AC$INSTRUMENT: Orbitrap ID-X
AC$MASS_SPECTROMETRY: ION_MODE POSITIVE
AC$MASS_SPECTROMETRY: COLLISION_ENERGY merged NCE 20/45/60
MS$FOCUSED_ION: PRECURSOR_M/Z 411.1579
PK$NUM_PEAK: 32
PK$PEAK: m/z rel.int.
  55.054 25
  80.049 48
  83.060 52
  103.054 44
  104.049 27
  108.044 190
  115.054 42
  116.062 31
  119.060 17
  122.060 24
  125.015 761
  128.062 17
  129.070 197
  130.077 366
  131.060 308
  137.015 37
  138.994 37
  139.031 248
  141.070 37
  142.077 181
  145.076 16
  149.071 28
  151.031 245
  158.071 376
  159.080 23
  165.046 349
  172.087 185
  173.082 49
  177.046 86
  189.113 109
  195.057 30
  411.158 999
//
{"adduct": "[M+H]+", "precursor_ion": "C22H24ClN4O2+", "fragments": "158.071 C9H8N3+; 130.077 C10H10+; 125.015 C7H6Cl+", "diagnostic_ions": "125.015 = chlorobenzyl", "formula": "C22H23ClN4O2", "rdbe": "13", "smiles": "Cc1nccn1-c1ncccc1CNC(=O)C1(c2ccccc2Cl)CCOCC1"}
